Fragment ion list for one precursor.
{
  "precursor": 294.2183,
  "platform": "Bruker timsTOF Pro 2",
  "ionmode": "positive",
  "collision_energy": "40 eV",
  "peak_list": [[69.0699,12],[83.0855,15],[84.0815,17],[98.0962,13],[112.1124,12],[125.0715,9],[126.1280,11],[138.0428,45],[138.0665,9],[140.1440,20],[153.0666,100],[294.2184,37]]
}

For [M+H]+ the neutral molecule weighs 294.2183 - 1.0073 = 293.2110.
My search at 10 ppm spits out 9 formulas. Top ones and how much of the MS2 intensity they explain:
C9H27N9S 0.0 ppm, 76%
C16H27N3O2 +2.4 ppm, 100%
C11H28ClN7 +5.3 ppm, 59%
C9H27N9S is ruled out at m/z 138.0428, a fragment that C16H27N3O2 explains as C6H6N2O2+.
Since C16H27N3O2 explains more fragment intensity than any rival, it was chosen (+2.4 ppm, RDBE 5).
Fragment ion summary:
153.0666 C7H9N2O2+, loss of C9H19N
140.1440 C9H18N+, loss of C7H10N2O2
138.0428 C6H6N2O2+, loss of C10H22N
126.1280 C8H16N+, loss of C8H12N2O2
112.1124 C7H14N+, loss of C9H14N2O2
98.0962 C6H12N+, loss of C10H16N2O2
84.0815 C5H10N+, loss of C11H18N2O2; tetrahydropyridinium (piperidine type)
83.0855 C6H11+, loss of C10H17N3O2
69.0699 C5H9+, loss of C11H19N3O2
Putative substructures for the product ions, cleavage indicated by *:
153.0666 *C(=O)c1c(C)nn(C)c1OC
140.1440 *N1CCCC(C)(CCC)C1
112.1124 *CC1(C)CCCN(*)C1
98.0962 *N1CCCC(*)(C)C1
Record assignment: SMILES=CCCC1(C)CCCN(C(=O)c2c(C)nn(C)c2OC)C1; formula=C16H27N3O2
